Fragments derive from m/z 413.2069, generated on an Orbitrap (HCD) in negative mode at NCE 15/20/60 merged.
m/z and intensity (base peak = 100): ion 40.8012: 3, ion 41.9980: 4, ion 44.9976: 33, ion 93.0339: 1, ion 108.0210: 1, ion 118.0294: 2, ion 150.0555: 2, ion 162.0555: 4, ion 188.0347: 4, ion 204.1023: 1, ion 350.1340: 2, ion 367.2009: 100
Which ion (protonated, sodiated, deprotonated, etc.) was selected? [M+HCOO]-
Provide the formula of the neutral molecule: C22H28N2O3
Candidate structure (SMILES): COc1ccc(C(=O)NC(CC(C)C)C(=O)NCc2ccc(C)cc2)cc1
